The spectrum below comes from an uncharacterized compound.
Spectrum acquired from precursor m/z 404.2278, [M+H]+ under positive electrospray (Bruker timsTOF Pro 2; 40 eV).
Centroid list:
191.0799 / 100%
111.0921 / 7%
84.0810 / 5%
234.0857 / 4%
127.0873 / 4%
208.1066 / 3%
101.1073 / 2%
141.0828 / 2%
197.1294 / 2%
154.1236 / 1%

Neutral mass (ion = [M+H]+): 404.2278 - 1.0073 = 403.2205 Da.
65 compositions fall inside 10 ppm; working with C18H28F3N5O2 (+2.5 ppm; RDBE 6).
Interpreting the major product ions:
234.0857 C9H11F3N3O+, loss of C9H18N2O
191.0799 C8H10F3N2+, loss of C10H19N3O2
127.0873 C6H11N2O+, loss of C12H18F3N3O
111.0921 C6H11N2+, loss of C12H18F3N3O2
84.0810 C5H10N+, loss of C13H19F3N4O2; tetrahydropyridinium (piperidine type)
Portions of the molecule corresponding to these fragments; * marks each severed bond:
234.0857 *C(=O)NC(c1c(C)nn(C)c1C)C(F)(F)F
191.0799 *C(c1c(C)nn(C)c1C)C(F)(F)F
111.0921 *c1c(C)nn(C)c1C
84.0810 *C1CCN(*)CC1
Identified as C1CC(NC(=O)NC(c2c(C)nn(C)c2C)C(F)(F)F)CCN1C(=O)C(C)C (molecular formula C18H28F3N5O2).
Isomers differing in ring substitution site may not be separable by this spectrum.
